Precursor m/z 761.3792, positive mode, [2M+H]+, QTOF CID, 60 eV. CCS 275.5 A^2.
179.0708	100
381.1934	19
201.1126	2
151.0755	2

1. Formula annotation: C21H24N4O3
2. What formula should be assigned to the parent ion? C42H49N8O6+
3. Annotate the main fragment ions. 381.1934 C21H25N4O3+, 179.0708 C10H11O3+
4. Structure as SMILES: COc1cc(C(=O)N2CCC(c3nnc4ccccn34)CC2)cc(OC)c1C
